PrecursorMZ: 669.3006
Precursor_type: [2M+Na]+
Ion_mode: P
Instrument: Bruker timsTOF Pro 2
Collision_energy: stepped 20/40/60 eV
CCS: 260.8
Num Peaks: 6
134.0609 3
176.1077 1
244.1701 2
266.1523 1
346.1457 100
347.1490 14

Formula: C17H25NO3S. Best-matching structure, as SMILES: Cc1ccccc1N(C(=O)CC1(CS(C)(=O)=O)CC1)C(C)C.
